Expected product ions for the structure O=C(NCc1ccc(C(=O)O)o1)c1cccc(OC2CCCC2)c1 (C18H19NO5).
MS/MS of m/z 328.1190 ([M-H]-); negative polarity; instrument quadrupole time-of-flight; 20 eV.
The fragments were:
200.0351 | 33
204.1030 | 43
214.0505 | 21
215.0583 | 21
216.0666 | 100
240.1391 | 4
256.1336 | 8
269.1053 | 4
284.1290 | 98
328.1177 | 11
Collision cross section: 198.7
